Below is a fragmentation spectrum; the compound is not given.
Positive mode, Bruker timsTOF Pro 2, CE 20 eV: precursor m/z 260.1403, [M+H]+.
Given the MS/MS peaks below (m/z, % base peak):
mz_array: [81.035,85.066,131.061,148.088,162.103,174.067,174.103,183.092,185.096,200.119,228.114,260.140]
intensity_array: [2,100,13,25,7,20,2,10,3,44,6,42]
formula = C14H17N3O2
smiles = CCc1cccnc1-c1noc(C(OC)C2CC2)n1
name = 2-{5-[cyclopropyl(methoxy)methyl]-1,2,4-oxadiazol-3-yl}-3-ethylpyridine
